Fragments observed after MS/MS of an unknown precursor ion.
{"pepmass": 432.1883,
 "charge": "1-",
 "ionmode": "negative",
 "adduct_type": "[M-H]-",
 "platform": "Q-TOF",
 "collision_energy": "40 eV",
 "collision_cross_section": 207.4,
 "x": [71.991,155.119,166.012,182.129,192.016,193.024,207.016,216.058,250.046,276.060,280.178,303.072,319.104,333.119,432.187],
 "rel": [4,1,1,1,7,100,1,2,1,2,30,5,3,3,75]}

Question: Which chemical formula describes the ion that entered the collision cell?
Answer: C21H27FN5O2S-
Question: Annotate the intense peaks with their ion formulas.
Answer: 303.072 C14H12FN4OS-, 193.024 C9H6FN2S-, 192.016 C9H5FN2S-
Question: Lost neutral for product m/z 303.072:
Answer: C7H15NO
Question: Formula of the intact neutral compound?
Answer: C21H28FN5O2S
Question: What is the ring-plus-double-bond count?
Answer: 10
Question: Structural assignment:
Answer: CC(C)CNC(=O)CN1CCN(CC(=O)Nc2nc(-c3ccc(F)cc3)cs2)CC1
